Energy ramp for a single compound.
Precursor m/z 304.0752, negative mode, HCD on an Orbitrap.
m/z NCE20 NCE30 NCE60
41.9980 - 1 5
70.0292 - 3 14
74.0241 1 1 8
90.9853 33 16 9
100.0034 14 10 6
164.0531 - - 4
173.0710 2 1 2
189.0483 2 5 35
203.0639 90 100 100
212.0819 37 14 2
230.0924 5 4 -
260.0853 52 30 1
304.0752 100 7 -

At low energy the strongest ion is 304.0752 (C14H14N3O3S-), but at high energy 203.0639 (C11H11N2S-) outgrows it.
adduct: [M-H]-
fragments: 260.0853 C13H14N3OS-; 203.0639 C11H11N2S-; 189.0483 C10H9N2S-; 100.0034 C3H2NO3-; 70.0292 C3H4NO-
formula: C14H15N3O3S
smiles: Nc1c(C(=O)NCC(=O)O)sc2nc3c(cc12)CCCC3
